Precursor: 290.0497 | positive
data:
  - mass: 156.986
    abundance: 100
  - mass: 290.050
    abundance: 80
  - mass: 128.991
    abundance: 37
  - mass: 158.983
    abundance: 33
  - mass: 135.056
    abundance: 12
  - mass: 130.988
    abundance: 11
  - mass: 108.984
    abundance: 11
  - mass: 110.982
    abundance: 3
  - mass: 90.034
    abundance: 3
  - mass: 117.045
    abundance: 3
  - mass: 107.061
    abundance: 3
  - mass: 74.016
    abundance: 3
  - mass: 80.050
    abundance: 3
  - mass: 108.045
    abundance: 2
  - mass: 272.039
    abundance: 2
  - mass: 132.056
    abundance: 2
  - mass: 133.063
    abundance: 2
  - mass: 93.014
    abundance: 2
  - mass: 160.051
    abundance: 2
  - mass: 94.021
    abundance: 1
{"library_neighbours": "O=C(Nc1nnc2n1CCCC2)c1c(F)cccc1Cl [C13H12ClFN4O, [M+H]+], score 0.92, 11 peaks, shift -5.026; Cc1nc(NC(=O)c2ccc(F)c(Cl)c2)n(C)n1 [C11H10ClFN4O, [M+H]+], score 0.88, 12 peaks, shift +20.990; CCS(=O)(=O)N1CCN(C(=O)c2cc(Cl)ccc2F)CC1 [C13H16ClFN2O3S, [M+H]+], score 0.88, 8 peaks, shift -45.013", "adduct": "[M+H]+", "candidate_formulas": "C14H9ClFN3O (+2.1 ppm), C9H14F3NO2S2 (+2.1 ppm), C10H15Cl2F2NO2 (-8.2 ppm); 47 CHNOPSFCl formulas within 10 ppm", "formula": "C14H9ClFN3O", "fragments": "156.986 C7H3ClFO+, 128.991 C6H3ClF+, 108.984 C6H2Cl+", "smiles": "O=C(Nc1ccc2cn[nH]c2c1)c1c(F)cccc1Cl", "name": "2-chloro-6-fluoro-N-(1H-indazol-6-yl)benzamide", "instrument": "Bruker timsTOF Pro 2", "collision_energy": "stepped 20/40/60 eV", "ccs": "169.3"}
